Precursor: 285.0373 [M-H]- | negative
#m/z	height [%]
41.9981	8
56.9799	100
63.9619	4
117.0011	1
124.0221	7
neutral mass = 286.0446
formula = C11H14N2O3S2
fragments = 124.0221 C6H6NS-, 63.9619 O2S-, 56.9799 C2HS-, 41.9981 CNO-
diagnostic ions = 41.9981 = cyanate
smiles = O=C(NS(=O)(=O)C1CCC1)c1cnc(C2CC2)s1
instrument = Orbitrap ID-X
collision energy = NCE 60%
